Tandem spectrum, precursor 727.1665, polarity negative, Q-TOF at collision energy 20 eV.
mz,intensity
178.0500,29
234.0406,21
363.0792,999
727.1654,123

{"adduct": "[2M-H]-", "formula": "C17H14F2N2O5", "rdbe": "11", "smiles": "O=C(O)c1ccc(CNC(=O)C2CC(=O)N(c3ccc(F)cc3F)C2)o1"}
